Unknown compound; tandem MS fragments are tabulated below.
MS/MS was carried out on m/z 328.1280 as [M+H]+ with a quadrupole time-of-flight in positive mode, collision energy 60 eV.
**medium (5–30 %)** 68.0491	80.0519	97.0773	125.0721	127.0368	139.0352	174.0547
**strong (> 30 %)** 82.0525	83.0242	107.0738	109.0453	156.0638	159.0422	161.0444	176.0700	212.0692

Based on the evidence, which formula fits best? C15H16F3N3O2
In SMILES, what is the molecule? Cc1noc(CCCC(=O)Nc2ccc(C)c(C(F)(F)F)c2)n1
